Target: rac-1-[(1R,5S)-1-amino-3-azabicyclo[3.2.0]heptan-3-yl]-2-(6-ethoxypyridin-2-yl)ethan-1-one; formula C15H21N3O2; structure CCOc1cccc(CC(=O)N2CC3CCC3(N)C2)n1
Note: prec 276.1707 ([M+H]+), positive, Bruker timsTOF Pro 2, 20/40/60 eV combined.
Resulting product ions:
[77.040,31] (C6H5+)
[79.056,33] (C6H7+)
[80.051,229] (C5H6N+)
[81.035,43]
[96.082,82] (C6H10N+)
[108.045,209] (C6H6NO+)
[113.108,136] (C6H13N2+)
[136.040,223] (C7H6NO2+)
[136.077,255] (C8H10NO+)
[164.072,546] (C9H10NO2+)
[188.083,170] (C10H10N3O+)
[216.114,162] (C12H14N3O+)
[230.129,95] (C13H16N3O+)
[258.161,376] (C15H20N3O+)
[276.171,1000] (C15H22N3O2+)
Collision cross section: 168.5
